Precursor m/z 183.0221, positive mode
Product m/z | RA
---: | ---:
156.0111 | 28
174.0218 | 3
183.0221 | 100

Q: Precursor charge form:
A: [M+H]+
Q: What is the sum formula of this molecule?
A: C7H6N2O2S
Q: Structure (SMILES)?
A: Cc1c(C(=O)O)sc2cncn12
Q: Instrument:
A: Orbitrap ID-X
Q: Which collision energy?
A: 20% (normalized)
